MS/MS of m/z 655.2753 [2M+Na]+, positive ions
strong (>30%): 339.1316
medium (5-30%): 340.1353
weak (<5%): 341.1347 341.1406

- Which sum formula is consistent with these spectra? C17H20N2O4
- Fragment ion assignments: 339.1316 C17H20N2NaO4+
- MS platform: Bruker timsTOF Pro 2
- CE: 60 eV
- CCS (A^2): 253.6
